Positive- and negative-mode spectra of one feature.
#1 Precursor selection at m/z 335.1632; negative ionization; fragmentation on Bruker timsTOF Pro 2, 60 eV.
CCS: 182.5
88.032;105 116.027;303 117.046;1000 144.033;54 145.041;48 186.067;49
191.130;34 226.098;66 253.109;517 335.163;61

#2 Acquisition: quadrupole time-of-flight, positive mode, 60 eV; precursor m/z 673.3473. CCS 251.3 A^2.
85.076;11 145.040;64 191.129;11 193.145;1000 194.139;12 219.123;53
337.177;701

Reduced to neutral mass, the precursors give 336.1705 from 335.1632 as [M-H]-; 336.1700 from 673.3473 as [2M+H]+.
formula	C18H20N6O
fragments	from the [2M+H]+ precursor, 337.177 C18H21N6O+; 219.123 C11H15N4O+; 193.145 C10H17N4+; 145.040 C8H5N2O+
smiles	O=C(c1n[nH]c2ccccc12)N1CCC(c2nnc3n2CCC3)CC1
name	3-(4-{5H,6H,7H-pyrrolo[2,1-c][1,2,4]triazol-3-yl}piperidine-1-carbonyl)-1H-indazole
